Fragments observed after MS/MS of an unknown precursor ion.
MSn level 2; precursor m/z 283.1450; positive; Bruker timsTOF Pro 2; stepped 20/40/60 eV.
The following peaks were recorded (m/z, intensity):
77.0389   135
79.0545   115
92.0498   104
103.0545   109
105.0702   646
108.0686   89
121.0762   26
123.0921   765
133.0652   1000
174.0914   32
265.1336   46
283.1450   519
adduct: [M+H]+
formula: C17H18N2O2
groups: amide, benzene ring, pyridine
smiles: c12ccccc1C(C(=O)N(C)c1cccc(C)n1)CCO2
